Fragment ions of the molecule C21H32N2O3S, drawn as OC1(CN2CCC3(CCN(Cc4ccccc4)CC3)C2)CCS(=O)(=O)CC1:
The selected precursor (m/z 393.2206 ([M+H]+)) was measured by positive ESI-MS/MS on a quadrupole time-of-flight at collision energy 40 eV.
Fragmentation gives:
MINOR [<5%] | 153.1394 [C9H17N2+], 174.0591 [C7H12NO2S+], 192.0692 [C7H14NO3S+], 285.1629 [C14H25N2O2S+], 286.1479 [C14H24NO3S+]
MODERATE [5-30%] | 110.0966 [C7H12N+], 214.1597 [C15H20N+], 301.1585 [C14H25N2O3S+]
MAJOR [>30%] | 91.0547 [C7H7+], 393.2213 [C21H33N2O3S+]
Collision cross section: 193.0
